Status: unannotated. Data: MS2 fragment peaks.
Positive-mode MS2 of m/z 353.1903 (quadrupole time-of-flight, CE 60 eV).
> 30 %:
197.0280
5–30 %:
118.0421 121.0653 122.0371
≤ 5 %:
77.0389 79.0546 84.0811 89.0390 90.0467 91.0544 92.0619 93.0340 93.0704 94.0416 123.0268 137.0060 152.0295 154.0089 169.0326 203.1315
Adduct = [M+H]+
Fragments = 197.0280 C9H9O3S+, 121.0653 C8H9O+, 118.0421 C8H6O+
Diagnostic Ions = 77.0389 = phenyl
Formula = C18H28N2O3S
Rdbe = 6
Smiles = N(CC)(CCCN1CCCC1)C(=O)c1ccc(C)c(S(C)(=O)=O)c1
